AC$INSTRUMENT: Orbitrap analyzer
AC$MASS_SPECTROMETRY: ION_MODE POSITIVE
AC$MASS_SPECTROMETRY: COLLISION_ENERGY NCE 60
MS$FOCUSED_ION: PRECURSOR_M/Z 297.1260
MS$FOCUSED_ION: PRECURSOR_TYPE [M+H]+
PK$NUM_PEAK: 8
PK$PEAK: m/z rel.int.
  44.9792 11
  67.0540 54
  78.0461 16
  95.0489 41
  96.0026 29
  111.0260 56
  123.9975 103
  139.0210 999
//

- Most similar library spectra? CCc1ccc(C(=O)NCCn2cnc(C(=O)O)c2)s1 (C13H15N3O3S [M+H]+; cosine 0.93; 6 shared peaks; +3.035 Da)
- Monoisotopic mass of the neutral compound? 296.1195
- Candidate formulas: C15H13FN6 (+0.5 ppm), C14H20N2O3S (-2.5 ppm), C15H21O4P (+3.3 ppm), C22H16O (-4.7 ppm); 15 CHNOPSFCl formulas within 5 ppm
- Deduce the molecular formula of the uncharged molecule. C14H20N2O3S
- Formula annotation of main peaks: 139.0210 C7H7OS+, 123.9975 C6H4OS+, 111.0260 C6H7S+, 95.0489 C6H7O+, 67.0540 C5H7+
- Resolved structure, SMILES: c1(C(=O)N2CCCN(CC(=O)O)CC2)ccc(CC)s1
